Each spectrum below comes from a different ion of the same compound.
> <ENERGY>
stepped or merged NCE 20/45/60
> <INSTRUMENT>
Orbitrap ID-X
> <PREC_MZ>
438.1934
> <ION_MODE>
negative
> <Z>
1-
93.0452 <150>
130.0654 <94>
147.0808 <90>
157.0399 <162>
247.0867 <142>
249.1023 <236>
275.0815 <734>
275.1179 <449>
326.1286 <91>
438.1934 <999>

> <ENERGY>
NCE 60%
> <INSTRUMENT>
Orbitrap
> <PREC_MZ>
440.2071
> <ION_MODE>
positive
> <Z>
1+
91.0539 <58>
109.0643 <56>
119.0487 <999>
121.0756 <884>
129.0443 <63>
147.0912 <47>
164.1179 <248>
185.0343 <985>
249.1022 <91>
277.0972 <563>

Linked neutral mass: 439.2007 from 438.1934 as [M-H]-; 439.1998 from 440.2071 as [M+H]+
Question: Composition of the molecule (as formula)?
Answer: C26H25N5O2
Question: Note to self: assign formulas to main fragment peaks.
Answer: from the [M+H]+ precursor, 277.0972 C17H13N2O2+, 185.0343 C10H5N2O2+, 164.1179 C9H14N3+, 121.0756 C7H9N2+, 119.0487 C8H7O+
Question: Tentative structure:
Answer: Cc1cccc(C(=O)Nc2c(C(=O)N3CCN(c4ccccn4)CC3)[nH]c3ccccc23)c1
